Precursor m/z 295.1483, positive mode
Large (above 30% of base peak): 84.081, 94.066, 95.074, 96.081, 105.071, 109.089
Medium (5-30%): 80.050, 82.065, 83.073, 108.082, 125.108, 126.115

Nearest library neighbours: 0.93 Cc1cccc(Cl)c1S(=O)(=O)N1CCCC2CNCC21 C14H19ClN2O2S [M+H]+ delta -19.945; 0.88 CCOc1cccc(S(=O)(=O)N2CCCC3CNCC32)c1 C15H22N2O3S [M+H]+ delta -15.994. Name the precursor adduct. [M+H]+. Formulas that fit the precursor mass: C12H20F6O (-2.8 ppm), C15H22N2O2S (+2.8 ppm), C8H19FN8OS (+8.0 ppm); 24 CHNOPSFCl formulas within 10 ppm. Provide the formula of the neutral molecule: C15H22N2O2S. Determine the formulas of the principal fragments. 105.071 C8H9+, 96.081 C6H10N+, 95.074 C6H9N+. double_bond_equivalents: 6. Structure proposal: C12CNCC1CCCN2S(=O)(=O)c1ccccc1CC. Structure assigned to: (4aS,7aS)-1-(2-ethylbenzenesulfonyl)-octahydro-1H-pyrrolo[3,4-b]pyridine. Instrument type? Bruker timsTOF Pro 2. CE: 40 eV. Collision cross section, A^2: 166.8.
